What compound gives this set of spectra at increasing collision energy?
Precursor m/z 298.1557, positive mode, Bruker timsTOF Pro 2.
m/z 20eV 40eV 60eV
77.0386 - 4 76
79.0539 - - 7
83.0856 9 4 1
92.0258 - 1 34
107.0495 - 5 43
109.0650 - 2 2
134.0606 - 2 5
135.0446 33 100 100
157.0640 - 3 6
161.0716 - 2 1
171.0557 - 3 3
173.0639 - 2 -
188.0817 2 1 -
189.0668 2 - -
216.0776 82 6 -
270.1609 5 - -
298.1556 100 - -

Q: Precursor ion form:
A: [M+H]+
Q: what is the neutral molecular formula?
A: C17H19N3O2
Q: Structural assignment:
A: COc1ccc(-c2nc(C#N)c(NC3CCCCC3)o2)cc1
